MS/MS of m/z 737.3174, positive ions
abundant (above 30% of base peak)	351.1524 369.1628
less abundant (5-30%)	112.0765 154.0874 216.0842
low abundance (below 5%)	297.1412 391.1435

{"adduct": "[2M+H]+", "formula": "C18H22F2N2O4", "fragments": "297.1412 C15H19F2N2O2+; 112.0765 C6H10NO+", "smiles": "CC(=O)N1CCC(C(=O)N(CCC(=O)O)Cc2cccc(F)c2F)CC1", "instrument": "Bruker timsTOF Pro 2", "collision_energy": "40 eV", "ccs": "258.6"}
